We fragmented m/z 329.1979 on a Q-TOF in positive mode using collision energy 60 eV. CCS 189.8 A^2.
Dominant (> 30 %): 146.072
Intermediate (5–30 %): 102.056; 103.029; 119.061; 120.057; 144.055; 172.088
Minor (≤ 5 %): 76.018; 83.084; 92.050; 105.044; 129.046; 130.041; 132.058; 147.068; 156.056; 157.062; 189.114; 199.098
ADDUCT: [M+H]+
FORMULA: C18H24N4O2
PRECURSOR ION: C18H25N4O2+
FRAGMENTS: 172.088 C10H10N3+; 146.072 C8H8N3+; 120.057 C6H6N3+; 119.061 C7H7N2+; 103.029 C6H3N2+
RDBE: 9
SMILES: N#Cc1ccc(N2CCN(C(=O)COC3CCCCC3)CC2)nc1
